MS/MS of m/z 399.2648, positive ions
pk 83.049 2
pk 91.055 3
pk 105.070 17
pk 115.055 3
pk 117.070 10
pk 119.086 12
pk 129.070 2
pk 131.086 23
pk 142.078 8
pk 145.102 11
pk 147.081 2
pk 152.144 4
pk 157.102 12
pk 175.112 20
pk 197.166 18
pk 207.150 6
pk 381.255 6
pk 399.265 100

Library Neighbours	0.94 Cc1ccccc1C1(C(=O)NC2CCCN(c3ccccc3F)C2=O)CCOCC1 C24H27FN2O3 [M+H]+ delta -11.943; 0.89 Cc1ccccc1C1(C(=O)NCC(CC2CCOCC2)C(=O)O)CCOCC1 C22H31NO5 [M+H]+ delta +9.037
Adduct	[M+H]+
Formula	C24H34N2O3
Precursor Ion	C24H35N2O3+
Fragments	197.166 C11H21N2O+, 175.112 C12H15O+, 131.086 C10H11+, 119.086 C9H11+, 105.070 C8H9+
Smiles	Cc1ccccc1C1(C(=O)NC2CCCN(C3CCCCC3)C2=O)CCOCC1
Instrument	Bruker timsTOF Pro 2
Collision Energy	stepped 20/40/60 eV
Ccs	200.7
